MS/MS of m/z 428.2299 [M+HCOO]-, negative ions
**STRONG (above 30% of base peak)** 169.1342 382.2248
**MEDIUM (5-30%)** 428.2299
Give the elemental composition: C21H29N5O2
Main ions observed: 382.2248 C21H28N5O2-; 169.1342 C9H17N2O-
Which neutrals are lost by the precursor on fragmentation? CH2O2 (formic acid from the adduct) to 382.2248
Give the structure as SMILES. CC(C)NC(=O)C1CCCN(C(=O)NCc2cnn(Cc3ccccc3)c2)C1
Can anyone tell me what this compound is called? (3R)-N1-[(1-benzyl-1H-pyrazol-4-yl)methyl]-N3-(propan-2-yl)piperidine-1,3-dicarboxamide
Instrument: Bruker timsTOF Pro 2
Collision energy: 20 eV
Collision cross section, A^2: 201.6
